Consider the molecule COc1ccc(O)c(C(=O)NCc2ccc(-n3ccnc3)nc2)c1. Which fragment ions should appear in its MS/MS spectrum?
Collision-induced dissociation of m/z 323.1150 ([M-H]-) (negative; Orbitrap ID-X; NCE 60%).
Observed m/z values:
30-100% at m/z 41.998 [CNO-]	108.021	118.029 [C7H4NO-]	146.024 [C8H4NO2-]	261.077 [C15H9N4O-]	289.073 [C16H9N4O2-]	291.088 [C16H11N4O2-].
5-30% at m/z 69.034	92.026	97.029	109.029 [C6H5O2-]	125.024	136.016	137.024 [C7H5O3-]	223.050 [C13H7N2O2-]	264.077	290.081 [C16H10N4O2-]	307.083 [C16H11N4O3-]	308.091 [C16H12N4O3-].
0-5% at m/z 67.030 [C3H3N2-].
